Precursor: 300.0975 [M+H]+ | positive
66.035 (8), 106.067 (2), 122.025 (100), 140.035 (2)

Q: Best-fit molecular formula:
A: C15H13N3O4
Q: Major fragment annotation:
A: 122.025 C6H4NO2+
Q: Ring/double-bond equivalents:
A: 11
Q: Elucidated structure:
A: NC(=O)C(NC(=O)c1ccnc(C(=O)O)c1)c1ccccc1
Q: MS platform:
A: Bruker timsTOF Pro 2
Q: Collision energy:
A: 60 eV
Q: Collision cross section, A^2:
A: 169.7
